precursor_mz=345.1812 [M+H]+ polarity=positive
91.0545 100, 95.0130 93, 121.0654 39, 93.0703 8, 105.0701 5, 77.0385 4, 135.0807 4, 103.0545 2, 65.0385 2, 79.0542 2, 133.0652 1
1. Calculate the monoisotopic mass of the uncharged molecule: 344.1736
2. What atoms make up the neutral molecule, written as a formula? C19H24N2O4
3. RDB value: 9
4. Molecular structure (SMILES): COc1ccccc1CC(C)(C)NC(=O)C(C)NC(=O)c1ccoc1
5. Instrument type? Bruker timsTOF Pro 2
6. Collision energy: 60 eV
7. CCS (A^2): 183.6
